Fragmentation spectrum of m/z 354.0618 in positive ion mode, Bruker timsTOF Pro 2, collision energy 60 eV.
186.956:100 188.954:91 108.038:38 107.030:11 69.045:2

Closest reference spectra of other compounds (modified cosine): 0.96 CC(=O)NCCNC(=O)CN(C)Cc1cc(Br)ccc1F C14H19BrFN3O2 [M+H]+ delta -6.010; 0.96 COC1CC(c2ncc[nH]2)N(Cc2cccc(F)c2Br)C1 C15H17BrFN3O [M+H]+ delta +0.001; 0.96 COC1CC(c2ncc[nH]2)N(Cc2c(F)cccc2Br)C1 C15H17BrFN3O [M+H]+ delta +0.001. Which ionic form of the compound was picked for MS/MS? [M+H]+. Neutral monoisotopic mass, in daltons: 353.0539. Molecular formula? C15H17BrFN3O. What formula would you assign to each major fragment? 186.956 C7H5BrF+, 108.038 C7H5F+, 107.030 C7H4F+. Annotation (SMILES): COC1CC(c2ncc[nH]2)N(Cc2ccc(F)cc2Br)C1.
